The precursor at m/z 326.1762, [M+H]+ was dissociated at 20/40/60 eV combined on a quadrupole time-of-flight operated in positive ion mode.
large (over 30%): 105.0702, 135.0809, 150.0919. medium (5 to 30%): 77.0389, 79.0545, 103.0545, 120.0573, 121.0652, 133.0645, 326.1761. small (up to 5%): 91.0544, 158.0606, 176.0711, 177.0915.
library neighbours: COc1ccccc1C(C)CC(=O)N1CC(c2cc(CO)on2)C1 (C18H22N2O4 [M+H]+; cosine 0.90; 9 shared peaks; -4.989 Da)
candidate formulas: C17H24FNO4 (0.0 ppm), C10H24FN7O2S (-2.1 ppm), C20H23NO3 (+3.5 ppm), C15H32ClNS2 (+7.5 ppm); 28 CHNOPSFCl formulas within 10 ppm
formula: C20H23NO3
smiles: c12cc(O)ccc1CCN(C(=O)CC(C)c1cccc(OC)c1)C2
